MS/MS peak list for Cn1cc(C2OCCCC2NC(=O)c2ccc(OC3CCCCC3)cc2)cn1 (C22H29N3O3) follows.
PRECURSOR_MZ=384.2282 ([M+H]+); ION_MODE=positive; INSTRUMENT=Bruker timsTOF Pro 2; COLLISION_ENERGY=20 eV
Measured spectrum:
m/z	384.229	302.176	220.134	203.107	165.103	164.119	121.029
abundance	0.181	0.025	0.071	0.196	1.000	0.027	0.070
CCS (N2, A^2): 208.4
